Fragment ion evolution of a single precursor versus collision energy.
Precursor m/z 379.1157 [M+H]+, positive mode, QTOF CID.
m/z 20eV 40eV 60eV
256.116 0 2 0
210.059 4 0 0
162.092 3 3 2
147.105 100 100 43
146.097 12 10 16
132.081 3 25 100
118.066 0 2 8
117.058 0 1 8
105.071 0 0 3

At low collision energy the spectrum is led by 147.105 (C10H13N+); at high energy, 132.081 (C9H10N+) takes over.
{"fragments": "147.105 C10H13N+, 146.097 C10H12N+, 132.081 C9H10N+", "formula": "C18H22N2O3S2", "smiles": "O=C(C)NCCc1ccc(S(=O)(=O)N2CCc3cccc(CC)c32)s1"}
